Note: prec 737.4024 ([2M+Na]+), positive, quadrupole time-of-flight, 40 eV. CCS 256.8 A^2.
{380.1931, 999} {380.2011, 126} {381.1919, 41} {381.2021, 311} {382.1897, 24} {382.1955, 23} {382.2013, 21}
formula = C20H27N3O3
precursor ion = C40H54N6NaO6+
